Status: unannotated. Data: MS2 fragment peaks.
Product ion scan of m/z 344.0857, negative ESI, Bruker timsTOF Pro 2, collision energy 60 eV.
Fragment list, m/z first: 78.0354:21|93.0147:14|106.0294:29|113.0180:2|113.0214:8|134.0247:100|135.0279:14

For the [M-H]- case the neutral comes to 344.0857 + 1.0073 = 345.0930 Da.
86 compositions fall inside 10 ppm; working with C17H13F2N3O3 (+1.4 ppm; RDBE 12).
Subformula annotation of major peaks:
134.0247 C7H4NO2-, loss of C10H8F2N2O
113.0214 C6H3F2-, loss of C11H9N3O3
106.0294 C6H4NO-, loss of C11H8F2N2O2
93.0147 C6H2F-, loss of C11H10FN3O3
78.0354 C5H4N-, loss of C12H8F2N2O3
Suggested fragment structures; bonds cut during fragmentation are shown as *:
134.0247 *Oc1ccc(NC(*)=O)cc1
113.0214 *c1cc(F)ccc1F
106.0294 *Nc1ccc(O*)cc1
What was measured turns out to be c1(F)ccc(F)cc1C(=O)Nc1ccc(OCc2nc(C)no2)cc1, i.e. C17H13F2N3O3.
